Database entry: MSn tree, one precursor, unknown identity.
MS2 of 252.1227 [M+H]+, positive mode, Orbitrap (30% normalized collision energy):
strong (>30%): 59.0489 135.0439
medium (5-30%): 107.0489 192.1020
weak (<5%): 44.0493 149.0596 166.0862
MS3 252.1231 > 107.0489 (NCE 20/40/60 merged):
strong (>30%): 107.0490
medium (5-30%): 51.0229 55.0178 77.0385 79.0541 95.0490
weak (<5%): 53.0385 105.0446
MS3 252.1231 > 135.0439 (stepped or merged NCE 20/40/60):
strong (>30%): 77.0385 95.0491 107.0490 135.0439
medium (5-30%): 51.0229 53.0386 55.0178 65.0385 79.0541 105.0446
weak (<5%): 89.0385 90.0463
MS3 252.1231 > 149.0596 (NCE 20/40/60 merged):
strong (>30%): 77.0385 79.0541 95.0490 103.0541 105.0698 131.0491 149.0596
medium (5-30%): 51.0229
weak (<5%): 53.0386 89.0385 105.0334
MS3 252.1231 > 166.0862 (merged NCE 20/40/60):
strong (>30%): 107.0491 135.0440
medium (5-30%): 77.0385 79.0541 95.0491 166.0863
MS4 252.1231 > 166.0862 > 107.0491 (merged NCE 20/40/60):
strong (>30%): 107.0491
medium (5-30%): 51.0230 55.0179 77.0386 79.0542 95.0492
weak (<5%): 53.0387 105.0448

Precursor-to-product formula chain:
C13H18NO4+ -(C6H11NO3)-> C7H7O+
C13H18NO4+ -(C5H11NO2)-> C8H7O2+
C13H18NO4+ -(C4H9NO2)-> C9H9O2+
C13H18NO4+ -(C4H6O2)-> C9H12NO2+ -(C2H5NO)-> C7H7O+
Which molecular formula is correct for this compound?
C13H17NO4
What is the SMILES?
COC(C)C(=O)N(C)Cc1ccc(C(=O)O)cc1
